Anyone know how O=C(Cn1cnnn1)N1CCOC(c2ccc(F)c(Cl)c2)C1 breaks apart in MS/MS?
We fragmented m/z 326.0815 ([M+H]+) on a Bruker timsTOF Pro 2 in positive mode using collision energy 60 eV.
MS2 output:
**major (30-100%)** 101.039 [C8H5+]	121.046 [C8H6F+]	133.046 [C9H6F+]	134.054 [C9H7F+]	143.006 [C7H5ClF+]	148.056 [C9H7FN+]
**moderate (5-30%)** 102.047	115.055	135.049 [C8H6FN+]	137.065 [C8H8FN+]	146.054 [C10H7F+]	157.022 [C8H7ClF+]	161.065 [C10H8FN+]	162.071 [C10H9FN+]	182.017 [C9H6ClFN+]
CCS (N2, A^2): 174.9
